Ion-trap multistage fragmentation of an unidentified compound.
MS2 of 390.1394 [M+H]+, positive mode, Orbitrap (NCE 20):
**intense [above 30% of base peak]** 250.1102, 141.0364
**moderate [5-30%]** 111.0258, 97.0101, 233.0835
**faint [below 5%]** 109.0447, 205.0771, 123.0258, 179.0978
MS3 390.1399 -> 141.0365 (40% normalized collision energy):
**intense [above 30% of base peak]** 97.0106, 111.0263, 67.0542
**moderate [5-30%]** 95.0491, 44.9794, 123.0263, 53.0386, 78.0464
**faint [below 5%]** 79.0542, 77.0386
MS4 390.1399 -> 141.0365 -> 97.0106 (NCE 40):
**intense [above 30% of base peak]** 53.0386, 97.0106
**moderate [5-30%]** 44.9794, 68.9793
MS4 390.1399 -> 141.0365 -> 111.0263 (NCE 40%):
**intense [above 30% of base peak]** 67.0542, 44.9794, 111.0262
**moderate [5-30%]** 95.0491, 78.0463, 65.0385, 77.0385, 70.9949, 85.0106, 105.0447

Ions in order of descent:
C18H21FN5O2S+ -(C11H12FN5O)-> C7H9OS+ -(C2H4O)-> C5H5S+
C18H21FN5O2S+ -(C11H12FN5O)-> C7H9OS+ -(CH2O)-> C6H7S+
{"formula": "C18H20FN5O2S", "smiles": "Cc1c(NC(=O)NC(CCO)c2cccs2)nnn1Cc1ccccc1F"}
